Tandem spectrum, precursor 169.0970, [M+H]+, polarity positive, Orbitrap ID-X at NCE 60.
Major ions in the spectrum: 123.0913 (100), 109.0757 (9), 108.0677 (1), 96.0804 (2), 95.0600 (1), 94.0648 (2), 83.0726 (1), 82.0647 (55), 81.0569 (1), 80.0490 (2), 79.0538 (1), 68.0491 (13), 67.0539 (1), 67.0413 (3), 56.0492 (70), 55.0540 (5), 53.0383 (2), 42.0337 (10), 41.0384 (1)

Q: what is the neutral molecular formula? C8H12N2O2. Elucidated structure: Cc1nn(C)c(C)c1CC(=O)O.
